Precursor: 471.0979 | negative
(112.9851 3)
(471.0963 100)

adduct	[M+Cl]-
neutral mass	436.1289
formula	C22H25ClO7
instrument	Orbitrap ID-X
collision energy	NCE 15%
